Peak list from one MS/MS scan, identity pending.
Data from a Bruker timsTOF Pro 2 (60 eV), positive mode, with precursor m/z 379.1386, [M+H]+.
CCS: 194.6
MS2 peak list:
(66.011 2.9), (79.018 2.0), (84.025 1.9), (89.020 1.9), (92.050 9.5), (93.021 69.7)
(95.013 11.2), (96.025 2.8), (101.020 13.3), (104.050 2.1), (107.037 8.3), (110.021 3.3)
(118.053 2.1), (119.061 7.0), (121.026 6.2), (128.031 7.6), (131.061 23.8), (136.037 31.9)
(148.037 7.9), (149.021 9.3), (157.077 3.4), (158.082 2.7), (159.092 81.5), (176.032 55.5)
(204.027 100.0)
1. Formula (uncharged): C18H17F3N4O2
2. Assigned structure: O(CC(F)(F)F)c1ccc(C(=O)NCCCc2nc3ccccc3[nH]2)cn1
